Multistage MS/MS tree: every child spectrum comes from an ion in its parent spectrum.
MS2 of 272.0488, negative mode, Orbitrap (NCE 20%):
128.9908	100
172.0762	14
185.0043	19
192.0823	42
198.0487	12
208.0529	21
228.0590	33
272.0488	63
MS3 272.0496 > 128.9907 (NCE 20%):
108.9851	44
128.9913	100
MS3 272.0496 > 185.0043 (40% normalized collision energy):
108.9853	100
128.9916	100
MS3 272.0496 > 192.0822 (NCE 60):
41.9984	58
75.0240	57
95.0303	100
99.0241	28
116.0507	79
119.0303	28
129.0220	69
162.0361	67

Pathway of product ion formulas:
C12H12ClFNO3- -(C6H9NO3)-> C6H3ClF-
C12H12ClFNO3- -(CHClO2)-> C11H11FNO-
1. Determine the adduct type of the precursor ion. [M-H]-
2. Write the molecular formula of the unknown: C12H13ClFNO3
3. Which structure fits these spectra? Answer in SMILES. c1cc(Cl)c(F)cc1C(=O)N(C)C(CC)C(=O)O
